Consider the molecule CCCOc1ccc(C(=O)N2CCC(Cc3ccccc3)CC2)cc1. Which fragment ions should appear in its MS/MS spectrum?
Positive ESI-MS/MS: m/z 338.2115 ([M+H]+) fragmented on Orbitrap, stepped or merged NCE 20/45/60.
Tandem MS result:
91.0540  18% C7H7+
111.0438  2%
117.0697  4% C9H9+
121.0282  99% C7H5O2+
149.0599  2% C9H9O2+
163.0753  51% C10H11O2+
338.2113  100% C22H28NO2+
